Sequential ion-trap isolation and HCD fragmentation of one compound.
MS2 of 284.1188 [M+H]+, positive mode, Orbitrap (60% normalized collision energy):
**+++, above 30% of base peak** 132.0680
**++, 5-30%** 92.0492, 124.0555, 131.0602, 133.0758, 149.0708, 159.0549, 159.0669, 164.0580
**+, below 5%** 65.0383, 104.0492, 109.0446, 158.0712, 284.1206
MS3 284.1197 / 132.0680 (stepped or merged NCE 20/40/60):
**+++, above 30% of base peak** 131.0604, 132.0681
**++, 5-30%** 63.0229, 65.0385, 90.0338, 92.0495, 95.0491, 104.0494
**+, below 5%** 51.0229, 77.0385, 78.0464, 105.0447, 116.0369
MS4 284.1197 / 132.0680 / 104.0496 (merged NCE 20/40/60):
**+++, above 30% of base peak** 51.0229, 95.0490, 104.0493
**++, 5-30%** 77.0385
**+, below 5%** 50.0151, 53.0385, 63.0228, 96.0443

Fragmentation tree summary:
C16H15FN3O+, minus C8H7FNO gives C8H8N2+, minus CH2N gives C7H6N+
Formula: C16H14FN3O
Elucidated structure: Cc1ccc(F)cc1NC(=O)c1ccc2c(c1)ncn2C
